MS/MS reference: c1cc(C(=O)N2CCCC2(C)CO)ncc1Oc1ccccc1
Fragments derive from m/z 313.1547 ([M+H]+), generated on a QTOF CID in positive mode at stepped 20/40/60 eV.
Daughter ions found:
m/z  Intensität [%]  Zuordnung
70.0659  2  C4H8N+
77.0393  4  C6H5+
81.0706  3  C6H9+
98.0970  53  C6H12N+
115.0547  68
140.0499  7  C10H6N+
142.0656  9  C10H8N+
152.0499  4  C11H6N+
170.0607  100  C11H8NO+
188.0712  9  C11H10NO2+
198.0555  33  C12H8NO2+
216.0669  3  C12H10NO3+
227.0820  9  C13H11N2O2+
295.1452  59  C18H19N2O2+
313.1551  4  C18H21N2O3+
CCS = 178.5
